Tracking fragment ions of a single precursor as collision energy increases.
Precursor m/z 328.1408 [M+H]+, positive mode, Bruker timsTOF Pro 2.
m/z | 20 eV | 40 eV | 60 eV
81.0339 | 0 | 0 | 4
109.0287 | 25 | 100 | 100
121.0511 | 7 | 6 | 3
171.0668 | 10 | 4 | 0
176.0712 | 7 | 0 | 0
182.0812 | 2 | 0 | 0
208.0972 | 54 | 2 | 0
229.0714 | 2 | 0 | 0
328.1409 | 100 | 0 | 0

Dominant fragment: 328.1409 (C16H18N5O3+) at low energy, 109.0287 (C6H5O2+) at high energy.
{"fragments": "208.0972 C11H14NO3+; 171.0668 C9H7N4+; 109.0287 C6H5O2+", "formula": "C16H17N5O3", "smiles": "COC1CC(c2nnc3cnccn23)N(C(=O)c2occc2C)C1", "name": "(2S,4R)-4-methoxy-1-(3-methylfuran-2-carbonyl)-2-{[1,2,4]triazolo[4,3-a]pyrazin-3-yl}pyrrolidine"}
